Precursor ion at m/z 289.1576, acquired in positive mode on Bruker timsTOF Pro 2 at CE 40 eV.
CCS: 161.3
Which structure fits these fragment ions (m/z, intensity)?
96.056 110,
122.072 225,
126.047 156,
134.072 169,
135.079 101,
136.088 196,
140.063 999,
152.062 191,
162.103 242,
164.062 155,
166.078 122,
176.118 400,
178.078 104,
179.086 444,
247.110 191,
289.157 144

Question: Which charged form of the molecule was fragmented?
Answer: [M+H]+
Question: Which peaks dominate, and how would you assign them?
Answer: 247.110 C11H12FN6+, 176.118 C10H14N3+, 162.103 C9H12N3+, 152.062 C7H7FN3+, 140.063 C6H7FN3+, 136.088 C7H10N3+, 134.072 C7H8N3+, 122.072 C6H8N3+
Question: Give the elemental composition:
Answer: C14H17FN6
Question: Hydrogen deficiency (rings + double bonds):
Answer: 9
Question: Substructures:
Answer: aniline nitrogen, piperidine, pyrimidine, aryl fluoride
Question: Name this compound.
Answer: 2-[3-(4-cyclopropyl-4H-1,2,4-triazol-3-yl)piperidin-1-yl]-5-fluoropyrimidine
Question: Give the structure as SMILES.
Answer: Fc1cnc(N2CCCC(c3nncn3C3CC3)C2)nc1
